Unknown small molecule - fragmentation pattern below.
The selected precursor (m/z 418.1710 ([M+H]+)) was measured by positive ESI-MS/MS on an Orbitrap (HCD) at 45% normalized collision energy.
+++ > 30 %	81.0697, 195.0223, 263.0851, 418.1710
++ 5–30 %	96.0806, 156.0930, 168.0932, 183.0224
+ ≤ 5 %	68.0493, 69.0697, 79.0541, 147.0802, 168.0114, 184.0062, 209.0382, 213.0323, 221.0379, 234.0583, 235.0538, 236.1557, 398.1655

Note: [M+H]+ assumed; M = 418.1710 - 1.0073 = 417.1637 Da.
How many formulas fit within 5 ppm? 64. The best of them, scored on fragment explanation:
C20H24FN5O2S +0.6 ppm, 100%
C17H25F2N5O3S -2.1 ppm, 100%
C15H19F4N9O -2.7 ppm, 100%
Fragment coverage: C20H24FN5O2S equals C15H19F4N9O. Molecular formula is C20H24FN5O2S (+0.6 ppm, RDBE 11).
The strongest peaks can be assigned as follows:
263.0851 C13H15N2O2S+, loss of C7H10FN3
209.0382 C9H9N2O2S+, loss of C11H16FN3
195.0223 C8H7N2O2S+, loss of C12H18FN3
183.0224 C7H7N2O2S+, loss of C13H18FN3
168.0932 C8H11FN3+, loss of C12H14N2O2S
156.0930 C7H11FN3+, loss of C13H14N2O2S
96.0806 C6H10N+, loss of C14H15FN4O2S
81.0697 C6H9+, loss of C14H16FN5O2S
79.0541 C6H7+, loss of C14H18FN5O2S
Substructure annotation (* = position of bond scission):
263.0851 *CC1CCN(C2=NS(=O)(=O)c3ccccc32)CC1
183.0224 *N(*)C1=NS(=O)(=O)c2ccccc21
168.0932 *CN(C)c1ncnc(CC)c1F
156.0930 *N(C)c1ncnc(CC)c1F
Correct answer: C1CC(CN(C)c2ncnc(CC)c2F)CCN1C1=NS(=O)(=O)c2ccccc21 with formula C20H24FN5O2S
